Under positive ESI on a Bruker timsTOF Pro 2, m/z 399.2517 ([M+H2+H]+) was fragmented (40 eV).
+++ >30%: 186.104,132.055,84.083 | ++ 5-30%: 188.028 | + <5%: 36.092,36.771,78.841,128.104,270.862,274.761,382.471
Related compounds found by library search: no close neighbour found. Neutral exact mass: 396.2274. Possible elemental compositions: C21H28N6O2 (+3.5 ppm), C20H38ClFO2S (+5.7 ppm), C19H38FO3PS (+6.2 ppm); 59 CHNOPSFCl formulas within 10 ppm. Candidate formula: C21H28N6O2. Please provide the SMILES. CC(C)C(=O)N1CCC2C(C1)NC(=O)N2C1CCN(c2cc(C#N)ccn2)CC1.
